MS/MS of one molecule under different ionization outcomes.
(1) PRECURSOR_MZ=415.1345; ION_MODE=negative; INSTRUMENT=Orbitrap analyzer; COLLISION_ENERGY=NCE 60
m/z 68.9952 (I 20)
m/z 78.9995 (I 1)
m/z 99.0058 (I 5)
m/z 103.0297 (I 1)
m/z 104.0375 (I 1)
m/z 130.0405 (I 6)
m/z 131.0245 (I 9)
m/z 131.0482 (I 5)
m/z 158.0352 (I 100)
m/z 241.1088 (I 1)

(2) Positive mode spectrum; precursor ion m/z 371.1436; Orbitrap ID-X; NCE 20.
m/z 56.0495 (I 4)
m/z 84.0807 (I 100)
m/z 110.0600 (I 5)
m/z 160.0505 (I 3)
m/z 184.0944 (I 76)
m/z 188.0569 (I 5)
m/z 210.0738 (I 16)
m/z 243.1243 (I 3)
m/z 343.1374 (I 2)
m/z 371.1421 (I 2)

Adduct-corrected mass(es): 370.1363 from 415.1345 as [M+HCOO]-; 370.1363 from 371.1436 as [M+H]+.
Formula: C15H17F3N6O2
Fragments: from the [M+HCOO]- precursor, 131.0245 C7H3N2O-; 130.0405 C7H4N3-; 99.0058 C2H2F3O-; 68.9952 CF3-
Smiles: O=C(Nc1ccc(-n2cnnn2)cc1)N1CCCC(OCC(F)(F)F)C1
Name: N-[4-(1H-1,2,3,4-tetrazol-1-yl)phenyl]-3-(2,2,2-trifluoroethoxy)piperidine-1-carboxamide
